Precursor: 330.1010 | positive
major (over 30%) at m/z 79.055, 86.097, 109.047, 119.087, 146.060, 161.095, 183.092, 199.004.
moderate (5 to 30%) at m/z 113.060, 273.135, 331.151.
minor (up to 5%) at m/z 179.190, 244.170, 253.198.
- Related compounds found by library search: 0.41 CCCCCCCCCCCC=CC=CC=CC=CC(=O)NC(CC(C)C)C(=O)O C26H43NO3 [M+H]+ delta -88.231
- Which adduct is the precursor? [M+H]+
- Which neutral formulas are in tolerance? C14H19NO6S (+1.3 ppm), C9H17ClF5N3O2 (+2.4 ppm), C12H22ClFNO4P (-6.6 ppm), C13H22Cl2FNO3 (-7.2 ppm), C10H15N7O4S (+9.4 ppm); 61 CHNOPSFCl formulas within 10 ppm
- Best-fit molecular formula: C14H19NO6S
- What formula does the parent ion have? C14H20NO6S+
- For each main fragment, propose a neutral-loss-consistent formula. 199.004 C8H7O4S+, 113.060 C6H9O2+, 86.097 C5H12N+, 79.055 C6H7+
- Canonical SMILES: CCC(C)C(NS(=O)(=O)c1cc2c(cc1C)OCO2)C(=O)O
- Record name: 3-methyl-2-(6-methyl-1,3-dioxaindane-5-sulfonamido)pentanoic acid
- Which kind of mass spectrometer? Bruker timsTOF Pro 2
- Which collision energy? 20/40/60 eV combined
- Collision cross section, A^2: 180.2
